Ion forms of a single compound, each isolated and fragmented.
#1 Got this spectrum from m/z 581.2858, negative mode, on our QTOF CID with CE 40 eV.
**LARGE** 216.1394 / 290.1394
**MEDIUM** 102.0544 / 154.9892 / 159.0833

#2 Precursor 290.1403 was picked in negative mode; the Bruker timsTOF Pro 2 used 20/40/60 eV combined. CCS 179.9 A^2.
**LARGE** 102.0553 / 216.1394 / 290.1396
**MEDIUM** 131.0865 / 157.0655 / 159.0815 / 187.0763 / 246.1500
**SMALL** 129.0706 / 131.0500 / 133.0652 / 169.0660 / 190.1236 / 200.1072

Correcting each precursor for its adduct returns 291.1465 from 581.2858 as [2M-H]-, 291.1476 from 290.1403 as [M-H]-.
Top-ranked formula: C16H21NO4. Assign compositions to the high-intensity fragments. from the [M-H]- precursor, 246.1500 C15H20NO2-; 216.1394 C14H18NO-; 187.0763 C12H11O2-; 157.0655 C11H9O-; 102.0553 C4H8NO2-. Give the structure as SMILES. CCN(CC(=O)O)C(=O)C1CCCOC1c1ccccc1. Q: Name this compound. 2-[N-ethyl-1-(2-phenyloxan-3-yl)formamido]acetic acid.
